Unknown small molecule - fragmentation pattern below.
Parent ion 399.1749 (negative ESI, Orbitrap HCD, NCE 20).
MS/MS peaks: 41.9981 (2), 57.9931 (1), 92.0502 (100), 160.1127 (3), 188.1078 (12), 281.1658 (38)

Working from [M-H]-: M = 399.1749 + 1.0073 = 400.1822 Da.
Elemental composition C22H28N2O3S (+0.3 ppm, RDBE 10), picked from 53 formulas within 5 ppm.
Product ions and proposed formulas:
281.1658 C18H21N2O-, loss of C4H6O2S
188.1078 C12H14NO-, loss of C10H13NO2S
160.1127 C11H14N-, loss of C11H13NO3S
92.0502 C6H6N-, loss of C16H21NO3S
Q: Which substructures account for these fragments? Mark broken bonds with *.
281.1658 *N(Cc1ccc(C(C)(C)C)cc1)C(=O)Nc1ccccc1
188.1078 *C(=O)N(*)Cc1ccc(C(C)(C)C)cc1
160.1127 *N(*)Cc1ccc(C(C)(C)C)cc1
92.0502 *Nc1ccccc1
What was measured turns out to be c1ccccc1NC(=O)N(Cc1ccc(C(C)(C)C)cc1)C1CCS(=O)(=O)C1, i.e. C22H28N2O3S.
WARNING: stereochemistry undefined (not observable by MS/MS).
